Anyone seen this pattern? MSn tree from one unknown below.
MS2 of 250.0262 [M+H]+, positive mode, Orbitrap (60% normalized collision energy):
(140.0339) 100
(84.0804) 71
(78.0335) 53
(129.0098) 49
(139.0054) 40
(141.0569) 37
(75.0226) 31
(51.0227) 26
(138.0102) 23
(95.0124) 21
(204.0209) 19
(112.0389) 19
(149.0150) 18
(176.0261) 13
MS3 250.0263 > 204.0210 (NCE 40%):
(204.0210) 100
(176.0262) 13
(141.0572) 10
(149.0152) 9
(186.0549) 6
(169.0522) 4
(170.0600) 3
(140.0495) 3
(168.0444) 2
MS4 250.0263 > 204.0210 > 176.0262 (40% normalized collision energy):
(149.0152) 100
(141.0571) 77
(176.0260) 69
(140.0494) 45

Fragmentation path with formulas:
C12H9ClNO3+ -(CH2O2)-> C11H7ClNO+ -(CO)-> C10H7ClN+
Which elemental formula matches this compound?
C12H8ClNO3
Structure, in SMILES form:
O=C(O)c1ccc(=O)n(-c2cccc(Cl)c2)c1
